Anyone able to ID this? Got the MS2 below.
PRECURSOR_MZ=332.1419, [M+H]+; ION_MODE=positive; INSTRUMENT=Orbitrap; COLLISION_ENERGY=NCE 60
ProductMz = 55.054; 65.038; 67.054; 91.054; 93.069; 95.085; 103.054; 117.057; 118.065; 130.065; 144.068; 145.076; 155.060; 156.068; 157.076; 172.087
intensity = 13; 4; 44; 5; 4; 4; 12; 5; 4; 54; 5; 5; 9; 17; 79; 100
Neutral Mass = 331.1354
Precursor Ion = C17H22N3O2S+
Fragments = 172.087 C10H10N3+, 157.076 C10H9N2+, 156.068 C10H8N2+, 155.060 C10H7N2+, 145.076 C9H9N2+, 91.054 C7H7+, 67.054 C5H7+, 55.054 C4H7+
Diagnostic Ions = 91.054 = benzyl/tropylium
Formula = C17H21N3O2S
Rdbe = 9
Groups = sulfonamide; benzene ring; imidazole
Smiles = O=S(=O)(CC1CC2(CC2)C1)NCc1ccccc1-n1ccnc1
